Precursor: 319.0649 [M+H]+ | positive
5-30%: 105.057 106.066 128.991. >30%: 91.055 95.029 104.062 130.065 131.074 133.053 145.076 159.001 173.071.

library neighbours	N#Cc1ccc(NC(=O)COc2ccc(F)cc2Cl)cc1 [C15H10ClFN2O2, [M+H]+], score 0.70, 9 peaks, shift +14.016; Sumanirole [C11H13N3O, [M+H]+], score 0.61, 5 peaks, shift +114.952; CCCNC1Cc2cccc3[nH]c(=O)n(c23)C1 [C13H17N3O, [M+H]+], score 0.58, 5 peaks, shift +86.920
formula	C16H12ClFN2O2
fragments	173.071 C10H9N2O+, 145.076 C9H9N2+, 91.055 C7H7+
rdbe	11
smiles	N#CCc1ccc(NC(=O)COc2ccc(F)cc2Cl)cc1
instrument	Bruker timsTOF Pro 2
collision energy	40 eV
ccs	177.8
